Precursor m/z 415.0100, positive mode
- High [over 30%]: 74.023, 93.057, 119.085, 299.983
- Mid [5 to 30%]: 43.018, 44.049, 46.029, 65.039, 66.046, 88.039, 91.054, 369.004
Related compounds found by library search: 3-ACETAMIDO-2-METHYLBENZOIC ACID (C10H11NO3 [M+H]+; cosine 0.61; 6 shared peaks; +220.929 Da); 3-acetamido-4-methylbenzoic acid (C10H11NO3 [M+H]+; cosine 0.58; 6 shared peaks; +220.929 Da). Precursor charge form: [M+H]+. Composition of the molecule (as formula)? C16H13BrF2N2O4. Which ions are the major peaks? 299.983 C12H9BrF2NO+; 93.057 C6H7N+; 88.039 C3H6NO2+; 74.023 C2H4NO2+; 44.049 C2H6N+. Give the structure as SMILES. NC(CC(=O)Nc1ccc(Oc2cc(F)c(F)cc2Br)cc1)C(=O)O. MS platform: Orbitrap ID-X, MSn scans merged into one pseudo-MS2. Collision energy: NCE 20/30/40/60 merged.
